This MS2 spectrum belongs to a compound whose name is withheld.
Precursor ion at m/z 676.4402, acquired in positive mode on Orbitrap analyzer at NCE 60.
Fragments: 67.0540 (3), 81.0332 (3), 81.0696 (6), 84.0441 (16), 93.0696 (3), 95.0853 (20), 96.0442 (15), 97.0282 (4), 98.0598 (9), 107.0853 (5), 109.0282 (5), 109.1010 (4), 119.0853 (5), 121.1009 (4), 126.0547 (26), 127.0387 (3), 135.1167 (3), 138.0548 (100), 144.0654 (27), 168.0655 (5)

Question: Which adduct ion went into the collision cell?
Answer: [M+H]+
Question: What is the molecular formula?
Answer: C38H61NO9
Question: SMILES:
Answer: CC(=O)NC1C(OC2CCC3(C)C(CCC4(C)C3CC=C3C5CC(C)(C)CCC5(C(=O)O)C(O)CC34C)C2(C)C)OC(CO)C(O)C1O
